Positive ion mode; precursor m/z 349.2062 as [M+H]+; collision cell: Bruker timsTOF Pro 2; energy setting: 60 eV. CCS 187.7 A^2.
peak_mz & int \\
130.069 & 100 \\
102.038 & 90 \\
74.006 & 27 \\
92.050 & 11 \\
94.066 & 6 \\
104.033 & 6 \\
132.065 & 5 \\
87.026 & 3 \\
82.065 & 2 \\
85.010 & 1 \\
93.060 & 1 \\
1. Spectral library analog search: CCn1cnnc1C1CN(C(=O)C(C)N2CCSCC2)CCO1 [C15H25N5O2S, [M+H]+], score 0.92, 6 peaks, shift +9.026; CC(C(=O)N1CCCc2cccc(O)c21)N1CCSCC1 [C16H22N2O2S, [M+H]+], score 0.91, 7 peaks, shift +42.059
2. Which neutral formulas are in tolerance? C18H28N4OS (+1.6 ppm), C17H33ClN2OS (-3.7 ppm), C22H30ClF (-8.9 ppm); 31 CHNOPSFCl formulas within 10 ppm
3. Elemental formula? C18H28N4OS
4. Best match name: N-{1-[(pyridin-3-yl)methyl]piperidin-4-yl}-2-(thiomorpholin-4-yl)propanamide
5. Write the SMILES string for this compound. C1CN(Cc2cccnc2)CCC1NC(=O)C(C)N1CCSCC1
